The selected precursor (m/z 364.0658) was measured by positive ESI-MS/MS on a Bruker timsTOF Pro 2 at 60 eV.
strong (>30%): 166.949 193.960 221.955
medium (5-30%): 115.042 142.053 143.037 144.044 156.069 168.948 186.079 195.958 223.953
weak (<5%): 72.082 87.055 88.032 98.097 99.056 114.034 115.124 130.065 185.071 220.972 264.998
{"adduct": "[M+H]+", "formula": "C16H18BrN3O2", "smiles": "CCCC1C(=O)NCCN1C(=O)c1[nH]c2ccccc2c1Br"}
